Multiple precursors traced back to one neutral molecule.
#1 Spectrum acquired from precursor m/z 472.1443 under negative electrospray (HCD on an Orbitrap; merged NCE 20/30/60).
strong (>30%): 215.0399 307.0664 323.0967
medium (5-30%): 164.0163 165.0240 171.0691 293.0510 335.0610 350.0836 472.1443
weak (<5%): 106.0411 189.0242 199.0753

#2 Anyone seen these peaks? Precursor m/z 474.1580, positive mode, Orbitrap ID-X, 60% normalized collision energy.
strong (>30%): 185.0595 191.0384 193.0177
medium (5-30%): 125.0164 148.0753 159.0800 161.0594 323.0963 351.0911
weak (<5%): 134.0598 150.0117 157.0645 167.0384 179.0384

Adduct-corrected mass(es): 473.1516 from 472.1443 as [M-H]-; 473.1507 from 474.1580 as [M+H]+.
formula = C25H23N5O3S
fragments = from the [M+H]+ precursor, 351.0911 C18H15N4O2S+, 323.0963 C17H15N4OS+, 185.0595 C12H9O2+, 159.0800 C11H11O+, 148.0753 C9H10NO+
smiles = c1cccc(C2C(C(=O)Nc3ccc(OC)cc3)=C(C)Nc3nc(-c4cccs4)nn32)c1OC
